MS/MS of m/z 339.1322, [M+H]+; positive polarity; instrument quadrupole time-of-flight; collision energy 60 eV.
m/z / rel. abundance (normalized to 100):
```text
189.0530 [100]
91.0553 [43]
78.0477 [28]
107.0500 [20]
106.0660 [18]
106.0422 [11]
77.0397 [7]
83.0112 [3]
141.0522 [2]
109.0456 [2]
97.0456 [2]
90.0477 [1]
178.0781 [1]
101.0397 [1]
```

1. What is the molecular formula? C17H17F3N2O2
2. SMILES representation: NC(=O)C(NCc1cccc(OCC(F)(F)F)c1)c1ccccc1
